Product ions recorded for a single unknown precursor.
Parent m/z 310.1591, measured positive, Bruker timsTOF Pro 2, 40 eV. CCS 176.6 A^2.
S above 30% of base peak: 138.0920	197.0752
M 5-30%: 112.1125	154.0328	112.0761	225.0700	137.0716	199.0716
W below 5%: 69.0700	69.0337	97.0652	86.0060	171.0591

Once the [M+H]+ adduct is accounted for, M = 310.1591 - 1.0073 = 309.1518 Da.
Of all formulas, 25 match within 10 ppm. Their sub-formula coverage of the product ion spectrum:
C10H18F3N7O -2.2 ppm, 52%
C15H23N3O2S +2.3 ppm, 98%
C13H28NO3PS -3.0 ppm, 53%
C13H25FNO4P +4.2 ppm, 54%
C8H20FN9OS +7.3 ppm, 95%
Given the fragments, C15H23N3O2S is the most plausible formula (+2.3 ppm; RDBE 6).
Breaking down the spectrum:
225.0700 C10H13N2O2S+, loss of C5H11N
197.0752 C9H13N2OS+, loss of C6H11NO
154.0328 C7H8NOS+, loss of C8H16N2O
138.0920 C8H12NO+, loss of C7H12N2OS
137.0716 C7H9N2O+, loss of C8H15NOS
112.1125 C7H14N+, loss of C8H10N2O2S
112.0761 C6H10NO+, loss of C9H14N2OS
69.0700 C5H9+, loss of C10H15N3O2S
Here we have N-cyclopentyl-2-[(4-hydroxy-6-propylpyrimidin-2-yl)sulfanyl]propanamide, C15H23N3O2S, whose SMILES is CCCc1cc(O)nc(SC(C)C(=O)NC2CCCC2)n1.
